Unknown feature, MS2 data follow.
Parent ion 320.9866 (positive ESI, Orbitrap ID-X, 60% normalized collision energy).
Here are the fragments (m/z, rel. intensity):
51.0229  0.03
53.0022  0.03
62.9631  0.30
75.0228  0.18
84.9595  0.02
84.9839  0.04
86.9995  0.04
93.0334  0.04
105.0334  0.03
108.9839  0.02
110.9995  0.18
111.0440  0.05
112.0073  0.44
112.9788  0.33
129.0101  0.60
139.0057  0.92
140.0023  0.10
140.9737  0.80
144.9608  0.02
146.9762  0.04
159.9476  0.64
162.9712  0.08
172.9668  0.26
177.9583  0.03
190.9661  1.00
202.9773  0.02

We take [M+H]+, so the intact neutral weighs 320.9866 - 1.0073 = 319.9793 Da.
The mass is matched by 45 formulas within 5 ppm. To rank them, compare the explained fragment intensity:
C11H10Cl2N2O3S +1.3 ppm, 100%
C7H11ClFN2O5PS -1.8 ppm, 99%
C10H10ClN2O4PS +1.8 ppm, 99%
C8H6F5N2O2PS -4.5 ppm, 89%
Formula C11H10Cl2N2O3S matches the most product ion signal (+1.3 ppm, 7 rings plus double bonds).
Taking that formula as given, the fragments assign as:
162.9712 C6H5Cl2O+, loss of C5H6N2O2S
159.9476 C6H2Cl2O+, loss of C5H9N2O2S
146.9762 C6H5Cl2+, loss of C5H6N2O3S
112.0073 C6H5Cl+, loss of C5H6ClN2O3S
110.9995 C6H4Cl+, loss of C5H7ClN2O3S
105.0334 C7H5O+, loss of C4H6Cl2N2O2S
Cleavage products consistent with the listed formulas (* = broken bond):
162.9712 *Oc1c(*)ccc(Cl)c1Cl
159.9476 *Oc1c(*)ccc(Cl)c1Cl
146.9762 *c1ccc(Cl)c(Cl)c1*
This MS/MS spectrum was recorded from Clc1c(Cl)ccc(S(=O)(=O)n2cnc(C)c2)c1OC, which has the formula C11H10Cl2N2O3S.
